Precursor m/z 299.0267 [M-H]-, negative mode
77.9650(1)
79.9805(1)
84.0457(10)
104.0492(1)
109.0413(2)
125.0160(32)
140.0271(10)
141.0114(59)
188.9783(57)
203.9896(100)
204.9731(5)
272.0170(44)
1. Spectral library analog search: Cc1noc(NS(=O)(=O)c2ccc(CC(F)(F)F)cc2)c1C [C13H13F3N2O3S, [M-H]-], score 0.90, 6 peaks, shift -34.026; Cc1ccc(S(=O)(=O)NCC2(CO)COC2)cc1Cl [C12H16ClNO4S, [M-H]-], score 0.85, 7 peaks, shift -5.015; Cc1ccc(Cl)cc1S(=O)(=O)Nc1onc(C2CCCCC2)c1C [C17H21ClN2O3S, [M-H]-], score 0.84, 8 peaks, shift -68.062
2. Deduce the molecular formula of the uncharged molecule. C12H13ClN2O3S
3. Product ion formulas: 203.9896 C7H7ClNO2S-; 188.9783 C7H6ClO2S-; 125.0160 C7H6Cl-; 84.0457 C4H6NO-
4. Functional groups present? sulfonamide, benzene ring, aryl chloride
5. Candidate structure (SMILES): Cc1ccc(S(=O)(=O)Nc2onc(C)c2C)cc1Cl
6. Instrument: Bruker timsTOF Pro 2
7. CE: 40 eV
8. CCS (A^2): 166.8
